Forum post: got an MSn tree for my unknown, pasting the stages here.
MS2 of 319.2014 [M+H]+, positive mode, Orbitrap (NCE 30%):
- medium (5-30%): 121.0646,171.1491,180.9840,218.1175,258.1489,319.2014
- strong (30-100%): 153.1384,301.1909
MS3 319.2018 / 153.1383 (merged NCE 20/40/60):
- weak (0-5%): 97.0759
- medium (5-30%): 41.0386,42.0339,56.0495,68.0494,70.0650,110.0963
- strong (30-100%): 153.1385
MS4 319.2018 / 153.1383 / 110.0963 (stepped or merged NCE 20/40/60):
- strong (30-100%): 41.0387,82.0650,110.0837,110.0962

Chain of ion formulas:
C18H27N2O3+, minus C9H10O3 gives C9H17N2+, minus C2H5N gives C7H12N+
Formula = C18H26N2O3
Smiles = COc1ccc(CC(=O)N2CCN(CC(O)C3CC3)CC2)cc1
